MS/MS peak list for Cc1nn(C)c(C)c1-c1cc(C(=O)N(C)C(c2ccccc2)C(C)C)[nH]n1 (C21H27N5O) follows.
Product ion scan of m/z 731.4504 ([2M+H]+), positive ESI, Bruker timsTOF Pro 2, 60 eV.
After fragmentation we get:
203.0935 (100), 366.2286 (44), 234.1361 (35), 133.1019 (16), 91.0553 (5), 105.0710 (5), 204.0889 (2)
